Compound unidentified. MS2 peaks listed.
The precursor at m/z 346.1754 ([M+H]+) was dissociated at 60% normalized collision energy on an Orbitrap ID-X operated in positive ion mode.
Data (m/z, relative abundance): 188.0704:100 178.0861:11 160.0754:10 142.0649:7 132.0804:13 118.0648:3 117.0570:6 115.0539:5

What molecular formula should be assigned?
C18H23N3O4
SMILES:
CC(=O)NCC1CN(C(=O)c2ccc3c(c2)CCC(=O)N3C)CCO1
